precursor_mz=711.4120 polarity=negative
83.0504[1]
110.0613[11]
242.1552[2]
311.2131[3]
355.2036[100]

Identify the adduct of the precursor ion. [2M-H]-
Enter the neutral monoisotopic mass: 356.2100
Based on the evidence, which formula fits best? C21H28N2O3
Groups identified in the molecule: carboxylic acid; amide; secondary amine; benzene ring; piperidine
Enter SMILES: O=C(O)C1CCC(C(=O)N2CCC3(CCc4ccccc4C3)CC2)CN1
Which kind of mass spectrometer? Bruker timsTOF Pro 2
Which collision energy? 60 eV
CCS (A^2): 259.0
